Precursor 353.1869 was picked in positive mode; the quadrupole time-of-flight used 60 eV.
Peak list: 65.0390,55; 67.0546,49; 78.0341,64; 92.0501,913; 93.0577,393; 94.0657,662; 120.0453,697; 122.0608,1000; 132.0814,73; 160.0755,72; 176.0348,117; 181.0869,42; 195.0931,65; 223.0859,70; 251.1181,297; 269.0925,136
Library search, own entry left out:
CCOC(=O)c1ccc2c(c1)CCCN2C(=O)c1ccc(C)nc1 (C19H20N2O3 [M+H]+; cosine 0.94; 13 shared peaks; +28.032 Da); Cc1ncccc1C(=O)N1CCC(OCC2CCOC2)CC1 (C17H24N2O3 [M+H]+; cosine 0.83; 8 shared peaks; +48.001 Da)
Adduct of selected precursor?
[M+H]+
Which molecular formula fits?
C21H24N2O3
Single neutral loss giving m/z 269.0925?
C6H12
Predicted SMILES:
Cc1ccc(C(=O)N2CCCc3cc(C(=O)OC(C)(C)C)ccc32)cn1
